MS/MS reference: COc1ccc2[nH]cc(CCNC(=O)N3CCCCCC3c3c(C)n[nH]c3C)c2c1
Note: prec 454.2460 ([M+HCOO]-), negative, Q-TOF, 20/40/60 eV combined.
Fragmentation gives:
144.0455  10 (C9H6NO-); 157.0531  10; 174.0801  17; 189.1034  20 (C11H13N2O-); 192.1505  2 (C11H18N3-); 218.1298  8 (C12H16N3O-); 393.2166  8; 408.2412  100 (C23H30N5O2-)
